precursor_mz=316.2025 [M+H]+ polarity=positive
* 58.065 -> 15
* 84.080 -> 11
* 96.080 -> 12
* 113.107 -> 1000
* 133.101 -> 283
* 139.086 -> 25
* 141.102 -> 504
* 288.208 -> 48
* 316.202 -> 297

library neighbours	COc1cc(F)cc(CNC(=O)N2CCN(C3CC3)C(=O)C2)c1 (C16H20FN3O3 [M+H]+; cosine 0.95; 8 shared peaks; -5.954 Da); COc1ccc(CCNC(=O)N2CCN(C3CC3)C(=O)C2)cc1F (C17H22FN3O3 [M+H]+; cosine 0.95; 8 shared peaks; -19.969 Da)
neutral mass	315.1947
candidate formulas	C13H28F3N3S (-1.2 ppm), C9H27FN7O2P (+1.4 ppm), C18H25N3O2 (+1.7 ppm), C16H30NO3P (-3.5 ppm); 12 CHNOPSFCl formulas within 5 ppm
formula	C18H25N3O2
precursor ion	C18H26N3O2+
smiles	Cc1cccc(C)c1CCNC(=O)N1CCN(C2CC2)C(=O)C1
instrument	Orbitrap ID-X
collision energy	NCE 15
